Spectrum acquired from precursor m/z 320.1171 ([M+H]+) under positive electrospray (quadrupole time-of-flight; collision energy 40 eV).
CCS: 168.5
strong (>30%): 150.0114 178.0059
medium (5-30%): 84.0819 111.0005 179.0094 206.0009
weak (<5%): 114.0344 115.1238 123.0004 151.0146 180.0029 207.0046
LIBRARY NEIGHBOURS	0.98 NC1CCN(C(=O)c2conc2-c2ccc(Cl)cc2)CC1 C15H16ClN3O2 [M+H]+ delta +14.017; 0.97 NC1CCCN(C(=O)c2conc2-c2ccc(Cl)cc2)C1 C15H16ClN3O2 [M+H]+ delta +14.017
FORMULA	C16H18ClN3O2
FRAGMENTS	206.0009 C10H5ClNO2+; 178.0059 C9H5ClNO+; 150.0114 C8H5ClN+; 111.0005 C6H4Cl+; 84.0819 C5H10N+
SMILES	C1CN(C(=O)c2conc2-c2ccc(Cl)cc2)CCC1NC
NAME	1-[3-(4-chlorophenyl)-1,2-oxazole-4-carbonyl]-N-methylpiperidin-4-amine
